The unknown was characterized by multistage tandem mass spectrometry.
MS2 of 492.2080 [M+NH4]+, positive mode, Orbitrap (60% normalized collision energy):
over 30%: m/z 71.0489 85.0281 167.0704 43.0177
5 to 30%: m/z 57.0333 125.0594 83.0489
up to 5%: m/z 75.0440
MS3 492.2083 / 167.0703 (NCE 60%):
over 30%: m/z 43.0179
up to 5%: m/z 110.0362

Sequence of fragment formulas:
C21H34NO12+, minus C12H23NO9 gives C9H11O3+
{"formula": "C21H30O12", "class": "Organooxygen compounds / Carbohydrates and carbohydrate conjugates", "smiles": "COc1cc(C(C)=O)ccc1OC1OC(COC2OC(C)C(O)C(O)C2O)C(O)C(O)C1O"}
